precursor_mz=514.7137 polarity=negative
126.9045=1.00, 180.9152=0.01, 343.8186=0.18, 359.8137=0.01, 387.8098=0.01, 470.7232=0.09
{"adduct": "[M-H]-", "neutral_mass": "515.7216", "formula": "C7H3I3O3", "rdbe": "5", "class": "Benzene and substituted derivatives / Benzoic acids and derivatives", "smiles": "O=C(O)c1c(I)cc(I)c(O)c1I", "name": "3-Hydroxy-2,4,6-triiodobenzoic acid", "instrument": "Orbitrap ID-X", "collision_energy": "30% (normalized)"}
